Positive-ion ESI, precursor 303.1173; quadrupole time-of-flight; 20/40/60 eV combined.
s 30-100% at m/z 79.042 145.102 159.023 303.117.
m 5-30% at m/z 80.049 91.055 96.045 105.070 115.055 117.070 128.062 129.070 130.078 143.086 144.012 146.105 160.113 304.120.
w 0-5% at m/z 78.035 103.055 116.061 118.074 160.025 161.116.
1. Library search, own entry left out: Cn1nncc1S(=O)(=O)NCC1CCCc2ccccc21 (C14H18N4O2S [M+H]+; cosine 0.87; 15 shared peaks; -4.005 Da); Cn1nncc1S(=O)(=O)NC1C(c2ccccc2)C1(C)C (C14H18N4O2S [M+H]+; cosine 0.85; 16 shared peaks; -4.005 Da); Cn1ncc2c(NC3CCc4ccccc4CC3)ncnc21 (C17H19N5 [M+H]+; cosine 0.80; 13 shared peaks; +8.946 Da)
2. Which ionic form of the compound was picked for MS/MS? [M+H]+
3. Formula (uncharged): C16H18N2O2S
4. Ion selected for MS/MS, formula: C16H19N2O2S+
5. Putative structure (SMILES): c1cccc2c1CC(C)(CNS(=O)(=O)c1cccnc1)C2
